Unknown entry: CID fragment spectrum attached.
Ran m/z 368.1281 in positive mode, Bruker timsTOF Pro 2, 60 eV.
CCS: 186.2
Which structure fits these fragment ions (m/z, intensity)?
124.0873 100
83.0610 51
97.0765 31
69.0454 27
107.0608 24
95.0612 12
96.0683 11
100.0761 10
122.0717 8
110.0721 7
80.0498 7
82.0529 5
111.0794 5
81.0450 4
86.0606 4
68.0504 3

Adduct [M+H]+ -> M = 368.1281 - 1.0073 = 367.1208 Da
formula_candidates=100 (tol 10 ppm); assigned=C16H21N3O5S; error=+1.7 ppm; rdbe=8
Sub-formulas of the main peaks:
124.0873 C6H10N3+, loss of C10H12O5S
122.0717 C6H8N3+, loss of C10H14O5S
110.0721 C5H8N3+, loss of C11H14O5S
107.0608 C6H7N2+, loss of C10H15NO5S
97.0765 C5H9N2+, loss of C11H13NO5S
96.0683 C5H8N2+, loss of C11H14NO5S
95.0612 C5H7N2+, loss of C11H15NO5S
80.0498 C5H6N+, loss of C11H16N2O5S
Fragment-to-structure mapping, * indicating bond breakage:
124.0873 *Cn1nc(C)c(N*)c1C
122.0717 *Cn1nc(C)c(N*)c1C
110.0721 *Nc1c(C)nn(*)c1C
107.0608 *Cn1nc(C)c(*)c1C
Everything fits COCCn1nc(C)c(NS(=O)(=O)c2ccc(C(=O)O)cc2C)c1C, a C16H21N3O5S molecule.
